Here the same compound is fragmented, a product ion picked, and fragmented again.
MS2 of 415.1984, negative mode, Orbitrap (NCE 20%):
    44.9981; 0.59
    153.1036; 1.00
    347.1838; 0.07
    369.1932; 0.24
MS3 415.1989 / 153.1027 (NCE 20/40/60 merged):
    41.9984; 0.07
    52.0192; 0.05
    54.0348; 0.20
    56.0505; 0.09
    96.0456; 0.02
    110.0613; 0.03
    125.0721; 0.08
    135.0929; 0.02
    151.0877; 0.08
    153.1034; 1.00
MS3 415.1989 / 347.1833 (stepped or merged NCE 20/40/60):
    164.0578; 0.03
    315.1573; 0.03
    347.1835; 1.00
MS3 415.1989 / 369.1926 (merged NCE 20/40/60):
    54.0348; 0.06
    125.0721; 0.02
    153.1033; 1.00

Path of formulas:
C21H27N4O5-, minus C13H14N2O4 gives C8H13N2O-
C21H27N4O5-, minus CH2O2 gives C20H25N4O3-
- Adduct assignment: [M+HCOO]-
- What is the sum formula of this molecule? C20H26N4O3
- Give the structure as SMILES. O=C(NC1CC1)C1CCCN1C(=O)NCc1ccc(N2CCCC2=O)cc1
